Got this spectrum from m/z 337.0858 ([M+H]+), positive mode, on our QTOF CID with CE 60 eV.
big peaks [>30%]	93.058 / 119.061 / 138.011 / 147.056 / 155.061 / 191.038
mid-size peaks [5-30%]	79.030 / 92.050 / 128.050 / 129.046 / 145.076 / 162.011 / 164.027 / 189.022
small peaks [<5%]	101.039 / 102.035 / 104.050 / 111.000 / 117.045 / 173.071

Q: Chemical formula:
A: C18H13ClN4O
Q: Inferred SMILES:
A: O=C(c1ccnc(-c2ccc(Cl)cc2)n1)N1CCc2ccncc21
